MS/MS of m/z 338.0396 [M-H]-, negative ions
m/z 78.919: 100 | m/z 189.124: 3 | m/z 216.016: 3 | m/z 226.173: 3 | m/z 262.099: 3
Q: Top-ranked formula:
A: C15H18BrNO3
Q: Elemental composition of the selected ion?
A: C15H17BrNO3-
Q: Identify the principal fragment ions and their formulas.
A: 78.919 Br-
Q: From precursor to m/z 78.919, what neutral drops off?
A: C15H17NO3
Q: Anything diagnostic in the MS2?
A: 78.919 = bromide
Q: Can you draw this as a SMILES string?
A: O=C(O)CCC1CCCCN1C(=O)c1ccccc1Br
Q: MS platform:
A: Bruker timsTOF Pro 2
Q: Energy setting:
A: 60 eV
Q: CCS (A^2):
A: 177.9
